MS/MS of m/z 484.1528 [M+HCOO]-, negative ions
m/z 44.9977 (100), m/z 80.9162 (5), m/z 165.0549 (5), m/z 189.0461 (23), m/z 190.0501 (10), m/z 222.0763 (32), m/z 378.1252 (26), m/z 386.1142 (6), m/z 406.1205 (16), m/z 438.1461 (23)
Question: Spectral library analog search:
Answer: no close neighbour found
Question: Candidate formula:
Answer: C23H22FN3O5
Question: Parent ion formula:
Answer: C24H23FN3O7-
Question: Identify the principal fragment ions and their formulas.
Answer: 438.1461 C23H21FN3O5-; 406.1205 C22H17FN3O4-; 386.1142 C22H16N3O4-; 222.0763 C11H12NO4-; 190.0501 C10H8NO3-
Question: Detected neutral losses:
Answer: CH2O2 (formic acid from the adduct) to 438.1461
Question: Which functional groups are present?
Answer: amide, ketone, methoxy, benzene ring, aryl fluoride
Question: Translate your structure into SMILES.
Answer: c1(C(C)=O)ccc(OCC(=O)NCCn2nc(-c3ccc(F)cc3)ccc2=O)c(OC)c1
Question: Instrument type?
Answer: Orbitrap ID-X
Question: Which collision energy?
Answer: NCE 15
